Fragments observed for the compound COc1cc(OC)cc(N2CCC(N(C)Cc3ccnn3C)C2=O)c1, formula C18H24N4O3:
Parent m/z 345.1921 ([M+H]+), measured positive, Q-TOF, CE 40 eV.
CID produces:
83.0600 21 C4H7N2+
95.0607 999 C5H7N2+
121.0650 45 C8H9O+
147.0677 51
151.0757 24 C9H11O2+
163.0625 53
166.0871 21 C9H12NO2+
178.0867 289 C10H12NO2+
260.1397 63
CCS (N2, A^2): 179.6
